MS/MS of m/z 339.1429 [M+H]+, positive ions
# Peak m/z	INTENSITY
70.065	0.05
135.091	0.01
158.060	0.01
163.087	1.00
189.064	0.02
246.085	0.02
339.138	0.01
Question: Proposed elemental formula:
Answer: C16H17F3N4O
Question: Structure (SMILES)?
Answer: Cc1cccc(N(C)C(=O)Cn2nc(C(F)(F)F)c3c2CCC3)n1
Question: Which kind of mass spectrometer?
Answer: Orbitrap ID-X
Question: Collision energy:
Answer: NCE 30%
